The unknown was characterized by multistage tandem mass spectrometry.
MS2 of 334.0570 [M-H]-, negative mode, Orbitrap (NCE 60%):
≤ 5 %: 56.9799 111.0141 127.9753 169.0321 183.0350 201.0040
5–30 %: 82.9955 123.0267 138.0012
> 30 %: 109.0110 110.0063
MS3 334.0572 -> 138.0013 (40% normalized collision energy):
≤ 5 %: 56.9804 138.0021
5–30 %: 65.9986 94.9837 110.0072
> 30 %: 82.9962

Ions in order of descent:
C16H16NO3S2- -(C10H12O2S)-> C6H4NOS-
What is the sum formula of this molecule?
C16H17NO3S2
What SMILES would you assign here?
CCOC(=O)c1sc(NC(=O)CSc2ccccc2)cc1C
